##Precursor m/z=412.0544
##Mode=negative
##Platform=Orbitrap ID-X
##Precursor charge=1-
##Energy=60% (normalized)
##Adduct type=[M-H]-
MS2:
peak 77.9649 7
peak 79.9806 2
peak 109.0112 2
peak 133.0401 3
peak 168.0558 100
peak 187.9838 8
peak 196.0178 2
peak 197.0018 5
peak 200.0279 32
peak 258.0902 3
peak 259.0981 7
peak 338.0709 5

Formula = C18H15N5O3S2
Smiles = NS(=O)(=O)c1ccc(NC(=O)CSc2nnc3ccc4ccccc4n23)cc1
